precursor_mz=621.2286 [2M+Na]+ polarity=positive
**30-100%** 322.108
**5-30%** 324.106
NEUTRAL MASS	299.1191
FORMULA	C14H21NO4S
FRAGMENTS	322.108 C14H21NNaO4S+
INSTRUMENT	Bruker timsTOF Pro 2
COLLISION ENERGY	20/40/60 eV combined
CCS	245.1
